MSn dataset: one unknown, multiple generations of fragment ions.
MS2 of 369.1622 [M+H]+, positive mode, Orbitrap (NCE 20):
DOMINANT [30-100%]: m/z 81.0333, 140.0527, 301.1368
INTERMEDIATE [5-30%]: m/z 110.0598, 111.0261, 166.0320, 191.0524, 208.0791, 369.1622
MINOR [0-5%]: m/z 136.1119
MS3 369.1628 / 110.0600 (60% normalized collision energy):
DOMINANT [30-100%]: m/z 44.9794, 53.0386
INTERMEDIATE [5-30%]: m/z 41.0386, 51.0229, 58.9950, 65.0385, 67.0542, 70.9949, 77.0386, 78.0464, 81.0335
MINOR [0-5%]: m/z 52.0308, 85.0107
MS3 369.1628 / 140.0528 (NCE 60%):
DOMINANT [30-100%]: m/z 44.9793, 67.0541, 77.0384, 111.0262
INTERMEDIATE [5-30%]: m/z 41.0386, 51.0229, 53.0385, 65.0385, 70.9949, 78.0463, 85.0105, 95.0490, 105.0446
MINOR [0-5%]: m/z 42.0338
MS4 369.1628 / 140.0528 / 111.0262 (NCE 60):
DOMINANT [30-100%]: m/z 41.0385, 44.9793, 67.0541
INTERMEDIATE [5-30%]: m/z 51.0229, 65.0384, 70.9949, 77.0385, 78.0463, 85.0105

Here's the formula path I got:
C21H25N2O2S+, minus C15H17NOS gives C6H8NO+
C21H25N2O2S+, minus C14H15NO2 gives C7H10NS+, minus CH3N gives C6H7S+
Composition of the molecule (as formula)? C21H24N2O2S. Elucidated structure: O=C(NCCCc1ccccc1)N(CCc1cccs1)Cc1ccco1.
